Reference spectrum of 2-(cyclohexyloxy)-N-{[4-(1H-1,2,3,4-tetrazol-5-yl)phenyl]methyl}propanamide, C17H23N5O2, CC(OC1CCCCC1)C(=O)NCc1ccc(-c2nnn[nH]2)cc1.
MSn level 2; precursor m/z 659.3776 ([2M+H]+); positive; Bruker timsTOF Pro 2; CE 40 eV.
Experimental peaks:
(131.0612 : 7);
(220.1087 : 27);
(248.1141 : 100) (C11H14N5O2+)
